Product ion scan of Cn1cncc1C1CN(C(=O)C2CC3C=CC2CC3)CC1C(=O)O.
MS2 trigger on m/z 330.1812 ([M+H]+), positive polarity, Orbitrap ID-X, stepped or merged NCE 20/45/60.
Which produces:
large [30-100%]: 250.1189 [C12H16N3O3+], 330.1813 [C18H24N3O3+]
medium [5-30%]: 55.0178 [C3H3O+], 122.0838 [C7H10N2+], 135.0917 [C8H11N2+], 178.0977 [C9H12N3O+], 196.1081 [C9H14N3O2+]
small [0-5%]: 153.0659 [C7H9N2O2+], 167.0817 [C8H11N2O2+], 179.0817 [C9H11N2O2+], 222.0877 [C10H12N3O3+]
